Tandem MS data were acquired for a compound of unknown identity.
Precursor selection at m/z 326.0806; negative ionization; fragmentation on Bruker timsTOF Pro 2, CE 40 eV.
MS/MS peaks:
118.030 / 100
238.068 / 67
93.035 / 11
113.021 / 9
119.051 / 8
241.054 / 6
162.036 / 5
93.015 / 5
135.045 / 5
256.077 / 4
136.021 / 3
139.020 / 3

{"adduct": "[M-H]-", "formula": "C16H13F4NO2", "smiles": "CC(NC(=O)c1ccccc1OC(F)F)c1ccc(F)cc1F"}
